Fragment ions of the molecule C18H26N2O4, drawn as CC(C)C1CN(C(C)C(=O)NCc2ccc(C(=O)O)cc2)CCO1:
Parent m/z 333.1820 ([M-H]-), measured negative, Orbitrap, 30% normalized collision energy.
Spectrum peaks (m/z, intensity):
strong (>30%): 189.1029 [C11H13N2O-] 221.1293 [C12H17N2O2-] 289.1921 [C17H25N2O2-] 333.1819 [C18H25N2O4-]
medium (5-30%): 41.9981 [CNO-] 96.0452 [C5H6NO-] 132.0815 [C9H10N-] 160.0764 [C10H10NO-] 162.0920 [C10H12NO-] 174.1284 199.1448 [C10H19N2O2-] 203.1186 [C12H15N2O-] 217.1342 [C13H17N2O-] 259.1815 [C16H23N2O-]
weak (<5%): 84.0450 [C4H6NO-] 271.1812 [C17H23N2O-]
